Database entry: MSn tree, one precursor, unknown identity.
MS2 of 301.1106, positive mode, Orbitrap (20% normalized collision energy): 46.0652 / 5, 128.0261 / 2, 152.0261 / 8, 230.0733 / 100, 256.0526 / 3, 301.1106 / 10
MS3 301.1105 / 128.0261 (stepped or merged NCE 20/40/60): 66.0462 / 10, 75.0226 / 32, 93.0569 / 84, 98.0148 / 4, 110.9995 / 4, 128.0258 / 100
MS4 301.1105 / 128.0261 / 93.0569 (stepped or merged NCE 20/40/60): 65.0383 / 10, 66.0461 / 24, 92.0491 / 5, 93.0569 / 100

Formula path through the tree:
C17H18ClN2O+, minus C11H11NO gives C6H7ClN+, minus Cl gives C6H7N+
1. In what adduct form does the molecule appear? [M+H]+
2. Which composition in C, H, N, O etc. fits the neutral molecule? C17H17ClN2O
3. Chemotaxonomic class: Organoheterocyclic compounds / Benzoxazines
4. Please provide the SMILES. N1C(=NCC)OC(C)(c2ccccc2)c2cc(Cl)ccc21
